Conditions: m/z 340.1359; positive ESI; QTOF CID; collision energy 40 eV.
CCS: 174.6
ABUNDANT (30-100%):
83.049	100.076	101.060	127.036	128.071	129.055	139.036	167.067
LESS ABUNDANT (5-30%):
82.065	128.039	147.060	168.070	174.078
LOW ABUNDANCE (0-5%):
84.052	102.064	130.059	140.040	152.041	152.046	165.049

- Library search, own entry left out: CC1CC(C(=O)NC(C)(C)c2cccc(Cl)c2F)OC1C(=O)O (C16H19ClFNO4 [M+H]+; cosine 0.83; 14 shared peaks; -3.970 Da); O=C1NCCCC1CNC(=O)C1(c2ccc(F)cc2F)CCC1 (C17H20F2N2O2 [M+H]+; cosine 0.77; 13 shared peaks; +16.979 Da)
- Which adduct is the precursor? [M+H]+
- Formulas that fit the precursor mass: C17H19F2NO4 (+1.2 ppm), C12H17N7O5 (-1.5 ppm), C12H19F6NO3 (+5.0 ppm); 54 CHNOPSFCl formulas within 10 ppm
- Give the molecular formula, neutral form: C17H19F2NO4
- Can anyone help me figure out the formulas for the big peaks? 167.067 C10H9F2+, 127.036 C7H5F2+, 100.076 C5H10NO+
- Write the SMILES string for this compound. CC1CC(C(=O)NC2(c3ccc(F)cc3F)CCC2)OC1C(=O)O
